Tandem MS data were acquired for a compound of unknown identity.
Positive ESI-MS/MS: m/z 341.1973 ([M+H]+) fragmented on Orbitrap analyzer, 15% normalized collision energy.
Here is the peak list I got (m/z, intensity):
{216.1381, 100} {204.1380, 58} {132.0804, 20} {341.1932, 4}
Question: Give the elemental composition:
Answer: C19H24N4O2
Question: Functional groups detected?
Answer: amide, benzene ring, pyrazole
Question: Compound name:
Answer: 1-METHYL-N-{[1-(3-METHYLBUTANOYL)-2,3-DIHYDRO-1H-INDOL-5-YL]METHYL}-1H-PYRAZOLE-5-CARBOXAMIDE
Question: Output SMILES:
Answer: C(C(=O)N1CCc2cc(CNC(=O)c3ccnn3C)ccc21)C(C)C
